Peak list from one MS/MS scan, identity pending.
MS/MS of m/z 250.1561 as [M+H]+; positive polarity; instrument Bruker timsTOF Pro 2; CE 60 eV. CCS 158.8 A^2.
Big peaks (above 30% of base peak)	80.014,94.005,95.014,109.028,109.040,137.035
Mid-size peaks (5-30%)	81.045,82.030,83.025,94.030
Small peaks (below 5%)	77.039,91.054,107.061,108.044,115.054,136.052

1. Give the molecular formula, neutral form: C13H19N3O2
2. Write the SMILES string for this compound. CCN(C(=O)c1ccc(=O)n(C)n1)C1CCCC1
